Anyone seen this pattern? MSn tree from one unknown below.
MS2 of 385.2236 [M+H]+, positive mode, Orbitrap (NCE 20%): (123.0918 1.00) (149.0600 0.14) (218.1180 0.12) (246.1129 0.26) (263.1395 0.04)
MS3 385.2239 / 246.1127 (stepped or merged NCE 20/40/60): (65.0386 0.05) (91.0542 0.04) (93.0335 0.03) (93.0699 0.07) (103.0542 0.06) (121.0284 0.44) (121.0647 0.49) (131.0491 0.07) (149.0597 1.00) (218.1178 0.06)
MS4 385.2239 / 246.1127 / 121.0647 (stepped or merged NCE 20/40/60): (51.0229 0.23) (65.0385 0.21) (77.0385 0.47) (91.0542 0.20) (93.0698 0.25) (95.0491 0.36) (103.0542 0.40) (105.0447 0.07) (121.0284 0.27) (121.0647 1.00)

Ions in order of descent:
C21H29N4O3+, minus C7H13N3 gives C14H16NO3+, minus C6H7NO2 gives C8H9O+
Question: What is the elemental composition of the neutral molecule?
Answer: C21H28N4O3
Question: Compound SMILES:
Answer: CCOc1ccccc1C(=O)N1CCCC1C(=O)NC(C)c1cn(C)nc1C
